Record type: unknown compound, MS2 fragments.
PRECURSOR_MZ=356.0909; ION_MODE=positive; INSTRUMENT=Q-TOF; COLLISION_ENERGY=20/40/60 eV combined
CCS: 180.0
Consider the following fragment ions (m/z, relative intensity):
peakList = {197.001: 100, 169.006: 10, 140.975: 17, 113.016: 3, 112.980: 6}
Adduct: [M+H]+
Neutral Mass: 355.0823
Precursor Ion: C16H19ClNO6+
Formula: C16H18ClNO6
Smiles: O=C(O)CN(C(=O)c1cc(Cl)c2c(c1)OCCO2)C1CCOCC1
